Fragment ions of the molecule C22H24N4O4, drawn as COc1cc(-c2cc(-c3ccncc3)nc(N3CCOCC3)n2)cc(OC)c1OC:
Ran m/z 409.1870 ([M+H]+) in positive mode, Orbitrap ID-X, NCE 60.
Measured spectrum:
Moderate, 5–30 %: m/z 130.052; 289.145; 290.152; 303.124; 336.121
Intense, > 30 %: m/z 275.129; 318.148; 319.156; 320.163; 347.150; 348.158; 350.137; 351.145; 363.145; 375.145; 379.140; 393.156
